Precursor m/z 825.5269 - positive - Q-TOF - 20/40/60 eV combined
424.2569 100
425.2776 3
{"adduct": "[2M+Na]+", "formula": "C23H35N3O3", "fragments": "424.2569 C23H35N3NaO3+"}
